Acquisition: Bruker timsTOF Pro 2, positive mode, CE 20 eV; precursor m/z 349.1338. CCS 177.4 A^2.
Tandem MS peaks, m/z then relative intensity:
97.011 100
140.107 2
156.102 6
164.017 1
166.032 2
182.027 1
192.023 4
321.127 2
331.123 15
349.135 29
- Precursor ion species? [M+H]+
- Which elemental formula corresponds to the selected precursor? C16H21N4O3S+
- Neutral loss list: H2O (water) to 331.123
- Deduce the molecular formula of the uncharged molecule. C16H20N4O3S
- Which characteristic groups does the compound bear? carboxylic acid; amide; piperidine; thiophene
- Record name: 3-(1-{1-[(thiophen-2-yl)methyl]-1H-1,2,3-triazole-4-carbonyl}piperidin-3-yl)propanoic acid
- 2D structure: O=C(O)CCC1CCCN(C(=O)c2cn(Cc3cccs3)nn2)C1
